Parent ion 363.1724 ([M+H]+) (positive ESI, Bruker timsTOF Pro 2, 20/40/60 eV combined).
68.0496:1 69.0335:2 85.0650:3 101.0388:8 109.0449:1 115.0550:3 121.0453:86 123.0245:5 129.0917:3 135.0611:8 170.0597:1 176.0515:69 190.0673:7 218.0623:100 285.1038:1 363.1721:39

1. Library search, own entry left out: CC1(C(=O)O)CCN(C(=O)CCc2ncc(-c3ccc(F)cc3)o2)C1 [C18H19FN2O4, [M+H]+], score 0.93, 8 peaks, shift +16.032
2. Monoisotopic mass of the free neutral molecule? 362.1642
3. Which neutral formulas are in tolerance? C14H26F4N2O2S (0.0 ppm), C13H27N6O2PS (-0.7 ppm), C10H25F2N6O4P (+2.3 ppm), C19H23FN2O4 (+2.6 ppm), C17H23ClN6O (+8.1 ppm); 75 CHNOPSFCl formulas within 10 ppm
4. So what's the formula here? C19H23FN2O4
5. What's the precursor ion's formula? C19H24FN2O4+
6. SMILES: CCOC1CC(NC(=O)CCc2ncc(-c3ccccc3F)o2)C1OC
